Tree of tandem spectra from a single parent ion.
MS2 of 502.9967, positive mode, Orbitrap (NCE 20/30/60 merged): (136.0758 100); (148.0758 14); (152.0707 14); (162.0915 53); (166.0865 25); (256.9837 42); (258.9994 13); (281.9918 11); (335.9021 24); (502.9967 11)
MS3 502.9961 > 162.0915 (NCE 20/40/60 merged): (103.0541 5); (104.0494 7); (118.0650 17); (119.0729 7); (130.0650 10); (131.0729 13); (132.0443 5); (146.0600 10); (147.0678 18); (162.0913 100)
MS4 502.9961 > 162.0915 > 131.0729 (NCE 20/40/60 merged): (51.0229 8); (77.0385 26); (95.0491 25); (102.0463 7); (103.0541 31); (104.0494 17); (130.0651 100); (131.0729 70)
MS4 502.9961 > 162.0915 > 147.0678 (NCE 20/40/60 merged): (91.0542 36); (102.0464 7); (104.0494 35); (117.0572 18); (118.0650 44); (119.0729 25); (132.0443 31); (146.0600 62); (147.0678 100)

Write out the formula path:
C22H21Br2N2O2+ -(C12H9Br2NO)-> C10H12NO+ -(CH3O)-> C9H9N+
C22H21Br2N2O2+ -(C12H9Br2NO)-> C10H12NO+ -(CH3)-> C9H9NO+
Q: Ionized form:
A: [M+H]+
Q: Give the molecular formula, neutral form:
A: C22H20Br2N2O2
Q: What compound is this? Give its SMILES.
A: COc1cccc(NCC(O)Cn2c3ccc(Br)cc3c3cc(Br)ccc32)c1
Q: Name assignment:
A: P7C3-OMe
